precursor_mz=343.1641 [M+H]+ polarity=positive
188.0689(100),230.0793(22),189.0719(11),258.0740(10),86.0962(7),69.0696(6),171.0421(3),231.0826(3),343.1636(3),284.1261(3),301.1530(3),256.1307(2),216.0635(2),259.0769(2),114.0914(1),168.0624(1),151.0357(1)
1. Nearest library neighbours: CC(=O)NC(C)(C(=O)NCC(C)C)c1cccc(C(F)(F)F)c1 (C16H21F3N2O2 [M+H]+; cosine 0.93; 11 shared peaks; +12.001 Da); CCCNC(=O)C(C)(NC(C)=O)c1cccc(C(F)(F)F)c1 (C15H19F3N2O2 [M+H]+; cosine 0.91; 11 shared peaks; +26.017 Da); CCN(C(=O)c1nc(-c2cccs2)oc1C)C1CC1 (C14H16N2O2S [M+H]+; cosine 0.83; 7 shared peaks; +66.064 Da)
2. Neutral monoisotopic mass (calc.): 342.1555
3. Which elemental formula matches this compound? C17H21F3N2O2
4. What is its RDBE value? 7
5. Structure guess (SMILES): CC(=O)NC(C)(C(=O)NC(C)C1CC1)c1cccc(C(F)(F)F)c1
6. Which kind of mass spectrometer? Bruker timsTOF Pro 2
7. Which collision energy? 20/40/60 eV combined
8. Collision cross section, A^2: 176.0
